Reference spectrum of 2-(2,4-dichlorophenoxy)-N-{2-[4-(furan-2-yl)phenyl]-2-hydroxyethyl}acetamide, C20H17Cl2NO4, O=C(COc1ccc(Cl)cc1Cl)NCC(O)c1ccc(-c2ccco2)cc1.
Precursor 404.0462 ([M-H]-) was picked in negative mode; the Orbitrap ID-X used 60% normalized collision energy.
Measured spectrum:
strong at m/z 61.9878,75.0081,160.9557.
medium at m/z 124.9793,159.9719.
